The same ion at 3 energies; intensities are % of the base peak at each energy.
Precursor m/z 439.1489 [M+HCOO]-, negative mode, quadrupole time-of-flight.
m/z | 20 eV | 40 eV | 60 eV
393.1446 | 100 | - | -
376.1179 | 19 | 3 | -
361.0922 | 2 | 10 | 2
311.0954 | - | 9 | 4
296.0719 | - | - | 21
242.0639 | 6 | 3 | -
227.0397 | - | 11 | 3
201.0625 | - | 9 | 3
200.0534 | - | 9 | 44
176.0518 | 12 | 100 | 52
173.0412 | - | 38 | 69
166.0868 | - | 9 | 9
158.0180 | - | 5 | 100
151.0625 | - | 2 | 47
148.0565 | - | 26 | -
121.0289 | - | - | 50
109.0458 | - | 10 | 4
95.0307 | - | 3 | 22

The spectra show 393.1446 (C20H20F3N2O3-) as the strongest signal at low energy, with 158.0180 (C7H4F2O2-) taking its place at high energy.
FORMULA	C20H21F3N2O3
SMILES	C1(c2ccc(F)cc2)CC1NC(=O)N(C)Cc1ccc(OC(F)F)c(OC)c1
NAME	1-{[4-(difluoromethoxy)-3-methoxyphenyl]methyl}-3-[(1R,2S)-2-(4-fluorophenyl)cyclopropyl]-1-methylurea
